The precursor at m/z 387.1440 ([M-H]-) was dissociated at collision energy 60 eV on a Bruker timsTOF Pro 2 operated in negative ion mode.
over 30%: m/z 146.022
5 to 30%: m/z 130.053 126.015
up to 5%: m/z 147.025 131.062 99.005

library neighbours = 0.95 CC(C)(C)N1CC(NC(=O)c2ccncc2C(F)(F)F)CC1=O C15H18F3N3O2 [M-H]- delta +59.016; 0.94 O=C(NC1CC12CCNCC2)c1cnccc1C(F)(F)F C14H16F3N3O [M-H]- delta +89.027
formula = C20H19F3N4O
fragments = 146.022 C6H3F3N-; 131.062 C8H7N2-; 130.053 C8H6N2-; 126.015 C6H2F2N-
smiles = FC(F)(F)c1cnccc1C(=O)N1CCC(Cc2nc3ccccc3[nH]2)CC1
